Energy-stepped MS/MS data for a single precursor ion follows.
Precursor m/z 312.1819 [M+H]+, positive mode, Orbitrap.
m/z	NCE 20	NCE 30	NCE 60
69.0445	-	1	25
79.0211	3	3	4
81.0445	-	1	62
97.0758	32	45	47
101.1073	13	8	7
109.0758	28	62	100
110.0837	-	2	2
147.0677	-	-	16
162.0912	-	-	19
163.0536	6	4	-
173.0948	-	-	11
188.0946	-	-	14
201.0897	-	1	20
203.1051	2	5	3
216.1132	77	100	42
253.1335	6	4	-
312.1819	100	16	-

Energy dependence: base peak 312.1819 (C17H22N5O+) at low CE -> 109.0758 (C6H9N2+) at high CE.
formula	C17H21N5O
smiles	CCn1ccnc1CNc1ncc(-c2ccc(OC)cc2)n1C
